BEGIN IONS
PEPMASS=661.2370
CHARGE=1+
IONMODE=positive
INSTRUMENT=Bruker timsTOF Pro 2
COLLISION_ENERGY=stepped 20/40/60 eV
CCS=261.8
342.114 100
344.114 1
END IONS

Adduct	[2M+Na]+
Formula	C17H21NO3S
